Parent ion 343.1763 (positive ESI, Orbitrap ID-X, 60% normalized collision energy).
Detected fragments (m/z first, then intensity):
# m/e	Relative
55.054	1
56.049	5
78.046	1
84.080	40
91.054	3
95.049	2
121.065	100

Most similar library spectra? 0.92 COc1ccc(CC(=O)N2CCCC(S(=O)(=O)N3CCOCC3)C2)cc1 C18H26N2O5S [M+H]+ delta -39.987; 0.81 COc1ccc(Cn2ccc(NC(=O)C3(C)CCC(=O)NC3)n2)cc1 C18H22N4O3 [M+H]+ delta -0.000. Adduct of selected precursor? [M+H]+. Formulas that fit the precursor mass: C18H22N4O3 (-0.5 ppm), C18H30O2S2 (+0.9 ppm), C10H26N6O5S (+1.4 ppm), C13H23ClN8O (+2.0 ppm); 24 CHNOPSFCl formulas within 5 ppm. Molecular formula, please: C18H22N4O3. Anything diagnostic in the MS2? 121.065 = methoxybenzyl; 91.054 = benzyl/tropylium; 84.080 = tetrahydropyridinium (piperidine type). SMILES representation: COc1ccc(CNC(=O)N2CCCC(Oc3cnccn3)C2)cc1.
